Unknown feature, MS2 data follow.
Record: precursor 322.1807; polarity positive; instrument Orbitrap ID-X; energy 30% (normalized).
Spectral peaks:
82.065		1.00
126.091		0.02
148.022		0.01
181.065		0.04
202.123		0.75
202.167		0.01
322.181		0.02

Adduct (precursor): [M+H]+. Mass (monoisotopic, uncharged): 321.1729. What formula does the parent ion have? C21H24NO2+. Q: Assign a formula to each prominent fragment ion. 202.123 C13H16NO+, 82.065 C5H8N+. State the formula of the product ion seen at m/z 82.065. C5H8N+. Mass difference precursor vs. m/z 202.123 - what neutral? C8H8O. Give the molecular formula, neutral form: C21H23NO2. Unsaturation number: 11. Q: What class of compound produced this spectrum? Organic oxygen compounds / Organooxygen compounds. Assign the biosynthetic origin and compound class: Alkaloids > Lysine alkaloids. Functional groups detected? ketone; secondary amine; benzene ring; piperidine. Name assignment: 2-(6-phenacylpiperidin-2-yl)-1-phenylethanone. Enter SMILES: C(C(=O)c1ccccc1)C1CCCC(CC(=O)c2ccccc2)N1.
